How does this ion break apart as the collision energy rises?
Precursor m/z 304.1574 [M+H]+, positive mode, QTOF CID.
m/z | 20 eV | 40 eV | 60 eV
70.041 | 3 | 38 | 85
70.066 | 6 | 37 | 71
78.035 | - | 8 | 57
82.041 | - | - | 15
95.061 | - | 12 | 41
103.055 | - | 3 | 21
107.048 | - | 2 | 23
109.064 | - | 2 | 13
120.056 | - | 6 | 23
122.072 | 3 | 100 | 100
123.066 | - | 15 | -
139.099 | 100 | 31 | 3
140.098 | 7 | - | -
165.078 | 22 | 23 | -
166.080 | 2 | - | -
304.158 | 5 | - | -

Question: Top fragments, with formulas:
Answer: 165.078 C7H9N4O+, 123.066 C5H7N4+, 120.056 C6H6N3+, 103.055 C8H7+, 95.061 C5H7N2+, 70.066 C4H8N+, 70.041 C2H4N3+
Question: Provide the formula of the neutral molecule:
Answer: C15H18FN5O
Question: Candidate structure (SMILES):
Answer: O=C(NCCc1ccc(F)cc1)N1CCCC1c1nc[nH]n1
